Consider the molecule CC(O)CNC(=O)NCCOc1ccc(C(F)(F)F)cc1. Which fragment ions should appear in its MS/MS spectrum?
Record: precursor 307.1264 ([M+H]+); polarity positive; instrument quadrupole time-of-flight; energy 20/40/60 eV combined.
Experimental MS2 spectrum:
76.0763 83 C3H10NO+
141.0521 7
145.0275 9 C9H5O2+
145.0979 6 C6H13N2O2+
206.0791 100 C9H11F3NO+
289.1163 19 C13H16F3N2O2+
307.1269 13 C13H18F3N2O3+
CCS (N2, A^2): 170.0
